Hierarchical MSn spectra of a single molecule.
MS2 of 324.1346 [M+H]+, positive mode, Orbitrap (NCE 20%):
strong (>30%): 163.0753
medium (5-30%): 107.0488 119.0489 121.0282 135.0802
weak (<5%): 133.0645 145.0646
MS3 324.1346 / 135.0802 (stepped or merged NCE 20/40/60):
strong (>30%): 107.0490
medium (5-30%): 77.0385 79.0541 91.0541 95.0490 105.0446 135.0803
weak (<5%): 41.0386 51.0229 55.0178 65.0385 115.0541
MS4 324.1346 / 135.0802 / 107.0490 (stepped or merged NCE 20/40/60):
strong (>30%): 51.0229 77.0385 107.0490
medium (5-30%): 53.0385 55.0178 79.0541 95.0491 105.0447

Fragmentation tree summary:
C18H18N3O3+, minus C9H7N3O2 gives C9H11O+, minus C2H4 gives C7H7O+
- what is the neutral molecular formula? C18H17N3O3
- Please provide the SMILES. CCCOc1ccccc1C(=O)Nc1nonc1-c1ccccc1
- Compound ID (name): N-(4-phenyl-1,2,5-oxadiazol-3-yl)-2-propoxybenzamide
